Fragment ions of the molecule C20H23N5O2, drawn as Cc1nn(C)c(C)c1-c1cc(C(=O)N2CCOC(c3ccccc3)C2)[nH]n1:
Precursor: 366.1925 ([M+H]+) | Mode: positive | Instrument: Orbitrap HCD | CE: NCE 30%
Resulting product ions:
107.0489 40 C7H7O+
129.0697 57 C10H9+
146.0963 172 C10H12N+
164.1070 84 C10H14NO+
203.0928 284 C10H11N4O+
221.1034 999
246.1349 179 C12H16N5O+
247.1190 56 C12H15N4O2+
295.1556 29
366.1919 116 C20H24N5O2+
